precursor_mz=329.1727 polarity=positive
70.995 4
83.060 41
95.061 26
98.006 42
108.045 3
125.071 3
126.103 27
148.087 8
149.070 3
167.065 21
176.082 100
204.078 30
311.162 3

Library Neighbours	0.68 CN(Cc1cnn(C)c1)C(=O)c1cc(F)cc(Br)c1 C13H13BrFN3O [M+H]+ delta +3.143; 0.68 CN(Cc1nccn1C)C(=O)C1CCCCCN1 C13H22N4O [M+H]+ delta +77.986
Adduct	[M+H]+
Neutral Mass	328.1648
Candidate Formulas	C14H29ClO6 (+0.5 ppm), C16H20N6O2 (+2.0 ppm), C18H29ClOS (+8.1 ppm), C13H21F5N4 (-9.8 ppm); 45 CHNOPSFCl formulas within 10 ppm
Formula	C16H20N6O2
Smiles	Cc1nc2cc(=O)[nH]n2c(C)c1CC(=O)N(C)CCc1c[nH]cn1
Instrument	Bruker timsTOF Pro 2
Collision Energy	40 eV
Ccs	177.3
